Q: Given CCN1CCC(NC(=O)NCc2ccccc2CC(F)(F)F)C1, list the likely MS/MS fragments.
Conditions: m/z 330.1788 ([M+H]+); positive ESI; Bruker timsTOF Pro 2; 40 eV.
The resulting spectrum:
strong (>30%): 115.1234 [C6H15N2+] 98.0968 [C6H12N+]
medium (5-30%): 173.0577 [C9H8F3+] 153.0519 141.1027 [C7H13N2O+] 113.0710 [C5H9N2O+] 96.0810 [C6H10N+] 70.0653 [C4H8N+]
weak (<5%): 133.0450 [C9H6F+]
Ion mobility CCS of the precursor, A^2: 172.2
